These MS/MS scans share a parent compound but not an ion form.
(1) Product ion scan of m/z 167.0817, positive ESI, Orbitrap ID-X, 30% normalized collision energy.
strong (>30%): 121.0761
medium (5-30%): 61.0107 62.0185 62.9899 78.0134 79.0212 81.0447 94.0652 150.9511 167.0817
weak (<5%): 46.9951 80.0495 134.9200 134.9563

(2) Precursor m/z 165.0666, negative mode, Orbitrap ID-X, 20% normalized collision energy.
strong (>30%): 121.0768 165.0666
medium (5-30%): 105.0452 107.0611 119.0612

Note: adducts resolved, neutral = 166.0744 from 167.0817 as [M+H]+, 166.0739 from 165.0666 as [M-H]-.
{"formula": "C8H10N2O2", "fragments": "from the [M-H]- precursor, 121.0768 C7H9N2-, 119.0612 C7H7N2-, 107.0611 C6H7N2-, 105.0452 C6H5N2-", "smiles": "O=C(O)Cn1ccc(C2CC2)n1"}
